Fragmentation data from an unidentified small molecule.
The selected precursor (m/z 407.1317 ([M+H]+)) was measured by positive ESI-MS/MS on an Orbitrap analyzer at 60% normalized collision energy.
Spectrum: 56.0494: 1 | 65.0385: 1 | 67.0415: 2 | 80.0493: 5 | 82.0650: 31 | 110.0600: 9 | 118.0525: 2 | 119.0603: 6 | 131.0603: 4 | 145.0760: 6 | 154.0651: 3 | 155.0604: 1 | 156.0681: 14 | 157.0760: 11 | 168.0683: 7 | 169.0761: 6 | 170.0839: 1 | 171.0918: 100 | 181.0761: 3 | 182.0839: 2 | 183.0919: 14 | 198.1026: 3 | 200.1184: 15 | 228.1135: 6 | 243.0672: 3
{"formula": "C22H16F2N4O2", "smiles": "O=C(Nc1c(F)cc(C#C)cc1F)C(=O)N1CC=C(c2c[nH]c3ncccc23)CC1"}
